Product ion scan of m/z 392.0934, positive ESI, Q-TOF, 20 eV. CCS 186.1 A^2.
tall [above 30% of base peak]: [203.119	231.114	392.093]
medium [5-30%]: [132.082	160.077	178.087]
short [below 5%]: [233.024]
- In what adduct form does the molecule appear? [M+H]+
- Neutral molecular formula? C19H19Cl2N3O2
- SMILES: CN(CC(=O)Nc1c(Cl)cccc1Cl)C(=O)C1CCCc2cccnc21
